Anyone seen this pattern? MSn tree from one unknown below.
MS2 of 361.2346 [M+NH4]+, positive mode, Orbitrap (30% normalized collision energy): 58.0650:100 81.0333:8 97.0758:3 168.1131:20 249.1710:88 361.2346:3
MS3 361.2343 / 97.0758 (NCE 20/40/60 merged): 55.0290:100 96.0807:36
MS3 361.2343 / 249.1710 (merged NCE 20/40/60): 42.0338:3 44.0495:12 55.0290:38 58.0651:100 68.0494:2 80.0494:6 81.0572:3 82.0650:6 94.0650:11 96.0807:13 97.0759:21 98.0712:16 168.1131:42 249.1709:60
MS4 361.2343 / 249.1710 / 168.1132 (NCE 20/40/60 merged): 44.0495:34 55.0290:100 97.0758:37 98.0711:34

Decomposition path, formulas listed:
C18H29N6O2+, minus C13H20N4O2 gives C5H9N2+
C18H29N6O2+, minus C5H8N2O gives C13H21N4O+
formula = C18H25N5O2
smiles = CC(C)(C)OC(=O)N1CCCN(c2cc(-c3ccncc3)[nH]n2)CC1
